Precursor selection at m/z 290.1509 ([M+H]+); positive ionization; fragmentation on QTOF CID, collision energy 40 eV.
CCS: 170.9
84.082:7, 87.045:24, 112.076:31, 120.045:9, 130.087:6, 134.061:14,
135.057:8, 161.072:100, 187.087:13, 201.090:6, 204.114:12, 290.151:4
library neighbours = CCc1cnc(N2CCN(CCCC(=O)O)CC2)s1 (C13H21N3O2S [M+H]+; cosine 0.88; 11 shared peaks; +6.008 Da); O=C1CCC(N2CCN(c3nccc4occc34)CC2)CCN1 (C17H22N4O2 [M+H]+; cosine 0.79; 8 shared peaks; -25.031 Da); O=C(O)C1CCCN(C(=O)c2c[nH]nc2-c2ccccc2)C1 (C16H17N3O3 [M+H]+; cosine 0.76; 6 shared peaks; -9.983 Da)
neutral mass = 289.1426
candidate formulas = C10H22F3N3OS (+0.2 ppm), C12H20FN3O4 (-0.6 ppm), C15H19N3O3 (+3.4 ppm), C13H16FN7 (-5.2 ppm); 21 CHNOPSFCl formulas within 10 ppm
formula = C15H19N3O3
fragments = 187.087 C11H11N2O+, 161.072 C9H9N2O+, 134.061 C8H8NO+, 112.076 C6H10NO+, 87.045 C4H7O2+
smiles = c1(N2CCN(CCCC(=O)O)CC2)nc2ccccc2o1
